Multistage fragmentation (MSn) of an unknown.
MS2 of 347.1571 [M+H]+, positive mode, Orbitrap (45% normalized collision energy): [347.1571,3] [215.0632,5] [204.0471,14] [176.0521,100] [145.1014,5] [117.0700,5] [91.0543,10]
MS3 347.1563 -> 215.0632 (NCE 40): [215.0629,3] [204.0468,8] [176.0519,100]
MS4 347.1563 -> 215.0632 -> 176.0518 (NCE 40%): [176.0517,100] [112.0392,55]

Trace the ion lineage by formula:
C19H21F2N2O2+ -(C10H12)-> C9H9F2N2O2+ -(C2HN)-> C7H8F2NO2+
formula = C19H20F2N2O2
smiles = O=C(c1cc(OCC(F)F)ccn1)N1CCC(Cc2ccccc2)C1
